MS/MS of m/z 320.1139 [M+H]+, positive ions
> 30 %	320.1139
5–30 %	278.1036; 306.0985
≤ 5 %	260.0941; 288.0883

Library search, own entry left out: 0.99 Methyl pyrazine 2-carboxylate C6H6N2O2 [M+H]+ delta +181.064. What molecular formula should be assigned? C17H13N5O2. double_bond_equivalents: 14. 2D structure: COC(=O)c1cc2c([nH]c3ccccc32)c(-c2ccnc(N)n2)n1. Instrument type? Orbitrap ID-X. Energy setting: NCE 20%.
